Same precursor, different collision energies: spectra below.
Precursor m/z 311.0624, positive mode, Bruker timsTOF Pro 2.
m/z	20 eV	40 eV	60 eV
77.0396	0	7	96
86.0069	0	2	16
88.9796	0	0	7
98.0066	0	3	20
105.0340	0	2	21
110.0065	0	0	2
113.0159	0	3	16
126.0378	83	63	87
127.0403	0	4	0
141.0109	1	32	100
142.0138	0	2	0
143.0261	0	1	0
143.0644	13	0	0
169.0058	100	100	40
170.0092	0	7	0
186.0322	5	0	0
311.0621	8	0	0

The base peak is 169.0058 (C8H6ClO2+) when the collision energy is low and 141.0109 (C7H6ClO+) when it is high.
Which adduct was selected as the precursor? [M+H]+
Assigned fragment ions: 169.0058 C8H6ClO2+, 143.0644 C6H11N2S+, 141.0109 C7H6ClO+, 126.0378 C6H8NS+, 113.0159 C6H6Cl+, 105.0340 C7H5O+, 86.0069 C3H4NS+, 77.0396 C6H5+
Candidate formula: C14H15ClN2O2S
Output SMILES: Cc1cc(O)c(Cl)cc1C(=O)NC(C)(C)c1nccs1
